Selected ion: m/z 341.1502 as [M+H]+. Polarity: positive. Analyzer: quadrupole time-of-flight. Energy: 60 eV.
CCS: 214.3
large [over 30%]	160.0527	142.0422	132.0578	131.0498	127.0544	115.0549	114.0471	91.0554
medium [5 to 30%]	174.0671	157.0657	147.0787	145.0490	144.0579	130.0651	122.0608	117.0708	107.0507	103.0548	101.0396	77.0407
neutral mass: 340.1423
formula: C19H20N2O4
precursor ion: C19H21N2O4+
fragments: 160.0527 C10H8O2+, 142.0422 C10H6O+, 132.0578 C9H8O+, 131.0498 C9H7O+, 115.0549 C9H7+
smiles: COc1ccc(C2CC2C(=O)Nc2cc(C(N)=O)ccc2OC)cc1
